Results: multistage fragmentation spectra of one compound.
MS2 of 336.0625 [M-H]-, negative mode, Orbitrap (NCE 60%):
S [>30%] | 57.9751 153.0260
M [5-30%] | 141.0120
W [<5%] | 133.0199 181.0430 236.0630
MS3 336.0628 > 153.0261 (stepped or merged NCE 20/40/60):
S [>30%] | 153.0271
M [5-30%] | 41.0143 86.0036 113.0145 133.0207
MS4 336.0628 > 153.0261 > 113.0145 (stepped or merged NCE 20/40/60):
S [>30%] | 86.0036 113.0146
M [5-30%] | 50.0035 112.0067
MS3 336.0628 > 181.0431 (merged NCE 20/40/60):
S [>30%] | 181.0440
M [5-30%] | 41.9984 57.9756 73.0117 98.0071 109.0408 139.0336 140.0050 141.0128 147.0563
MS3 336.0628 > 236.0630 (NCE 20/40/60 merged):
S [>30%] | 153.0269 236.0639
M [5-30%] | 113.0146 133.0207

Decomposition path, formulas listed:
C15H12F2N3O2S- -(C7H3F2NO)-> C8H9N2OS-
C15H12F2N3O2S- -(CH5FO2S)-> C14H7FN3-
Formula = C15H13F2N3O2S
Smiles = C1(CC(=O)Nc2ccc(F)c(F)c2)CSc2nc(C)cc(=O)n21
